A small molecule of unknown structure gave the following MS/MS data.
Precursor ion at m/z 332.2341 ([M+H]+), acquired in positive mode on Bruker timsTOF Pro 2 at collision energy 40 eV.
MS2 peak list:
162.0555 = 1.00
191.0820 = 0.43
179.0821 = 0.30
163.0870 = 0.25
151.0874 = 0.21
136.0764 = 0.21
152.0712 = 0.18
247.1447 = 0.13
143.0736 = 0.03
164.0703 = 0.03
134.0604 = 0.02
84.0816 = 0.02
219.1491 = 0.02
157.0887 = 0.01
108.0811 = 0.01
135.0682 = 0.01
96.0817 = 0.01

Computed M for [M+H]+: 332.2341 - 1.0073 = 331.2268
Taking C19H29N3O2 from the 14 candidates at 10 ppm (+2.6 ppm error, RDBE 7).
Fragment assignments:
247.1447 C14H19N2O2+, loss of C5H11N
191.0820 C10H11N2O2+, loss of C9H19N
179.0821 C9H11N2O2+, loss of C10H19N
163.0870 C9H11N2O+, loss of C10H19NO
162.0555 C9H8NO2+, loss of C10H22N2
151.0874 C8H11N2O+, loss of C11H19NO
136.0764 C8H10NO+, loss of C11H20N2O
Portions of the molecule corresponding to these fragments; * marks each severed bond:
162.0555 *C(=O)Cc1c(C(*)=O)c(C)cn1C
The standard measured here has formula C19H29N3O2 and structure Cc1cn(C)c(CC(=O)N2CCCC2C)c1C(=O)N1CCCC1C.
